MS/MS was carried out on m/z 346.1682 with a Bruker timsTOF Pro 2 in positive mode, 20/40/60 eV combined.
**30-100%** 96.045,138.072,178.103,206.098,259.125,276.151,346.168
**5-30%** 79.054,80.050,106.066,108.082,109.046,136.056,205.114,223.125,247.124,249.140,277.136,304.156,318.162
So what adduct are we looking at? [M+H]+
Molecular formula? C17H20FN5O2
Can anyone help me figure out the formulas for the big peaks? 206.098 C12H13FNO+; 178.103 C11H13FN+; 138.072 C8H9FN+; 136.056 C8H7FN+; 109.046 C7H6F+
Fingerprint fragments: 109.046 = fluorobenzyl
Suggested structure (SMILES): CC(=O)NCc1cn(C2CCCN(c3ccc(F)cc3C)C2=O)nn1
